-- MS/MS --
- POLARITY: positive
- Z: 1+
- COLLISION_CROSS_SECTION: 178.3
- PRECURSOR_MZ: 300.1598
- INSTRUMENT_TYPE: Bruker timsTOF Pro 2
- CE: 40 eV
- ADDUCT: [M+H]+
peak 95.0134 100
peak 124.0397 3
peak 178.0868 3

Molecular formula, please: C18H21NO3. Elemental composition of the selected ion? C18H22NO3+. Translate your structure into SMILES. Cc1ccc(OC2CCN(C(=O)c3ccoc3)CC2)cc1C. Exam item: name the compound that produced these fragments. 4-(3,4-dimethylphenoxy)-1-(furan-3-carbonyl)piperidine.
